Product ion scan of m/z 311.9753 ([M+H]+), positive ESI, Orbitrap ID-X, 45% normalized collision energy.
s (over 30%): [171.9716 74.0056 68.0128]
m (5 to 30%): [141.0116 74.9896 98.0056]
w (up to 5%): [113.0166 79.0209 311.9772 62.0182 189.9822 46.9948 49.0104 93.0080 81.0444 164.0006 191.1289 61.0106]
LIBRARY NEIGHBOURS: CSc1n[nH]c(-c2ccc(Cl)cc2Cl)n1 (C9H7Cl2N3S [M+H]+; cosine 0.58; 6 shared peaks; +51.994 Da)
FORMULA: C12H7Cl2N3OS
FRAGMENTS: 141.0116 C5H5N2OS+; 113.0166 C4H5N2S+
SMILES: CSc1nc(-c2ccc(Cl)cc2Cl)[nH]c(=O)c1C#N
NAME: 2-(2,4-dichlorophenyl)-4-hydroxy-6-(methylsulfanyl)-5-pyrimidinecarbonitrile
